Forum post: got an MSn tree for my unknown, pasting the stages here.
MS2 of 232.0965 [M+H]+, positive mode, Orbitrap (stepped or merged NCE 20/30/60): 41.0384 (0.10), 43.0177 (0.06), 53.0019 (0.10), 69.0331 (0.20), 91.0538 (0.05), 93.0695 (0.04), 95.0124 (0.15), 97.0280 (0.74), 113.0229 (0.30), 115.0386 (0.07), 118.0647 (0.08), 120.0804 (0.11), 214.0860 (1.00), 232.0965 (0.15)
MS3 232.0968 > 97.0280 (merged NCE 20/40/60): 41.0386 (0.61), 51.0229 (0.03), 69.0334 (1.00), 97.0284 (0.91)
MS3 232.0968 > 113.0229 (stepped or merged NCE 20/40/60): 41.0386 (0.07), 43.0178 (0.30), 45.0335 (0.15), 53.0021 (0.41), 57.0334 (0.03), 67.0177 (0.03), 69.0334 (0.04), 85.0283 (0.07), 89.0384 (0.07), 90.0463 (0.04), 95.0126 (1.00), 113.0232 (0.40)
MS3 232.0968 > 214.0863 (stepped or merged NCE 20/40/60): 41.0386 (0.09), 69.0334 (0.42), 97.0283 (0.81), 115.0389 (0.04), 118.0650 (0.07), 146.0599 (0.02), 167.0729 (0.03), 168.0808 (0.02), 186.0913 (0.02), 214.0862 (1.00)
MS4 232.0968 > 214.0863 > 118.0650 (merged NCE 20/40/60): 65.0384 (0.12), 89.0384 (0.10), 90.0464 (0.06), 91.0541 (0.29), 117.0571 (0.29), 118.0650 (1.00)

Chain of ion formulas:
C13H14NO3+ -(C8H9NO)-> C5H5O2+
C13H14NO3+ -(C8H9N)-> C5H5O3+
C13H14NO3+ -(H2O)-> C13H12NO2+ -(C5H4O2)-> C8H8N+
Which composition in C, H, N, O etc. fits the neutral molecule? C13H13NO3. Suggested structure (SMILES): O=C(O)C1(C(=O)N2Cc3ccccc3C2)CC1. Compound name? 1-(isoindoline-2-carbonyl)cyclopropanecarboxylic acid.
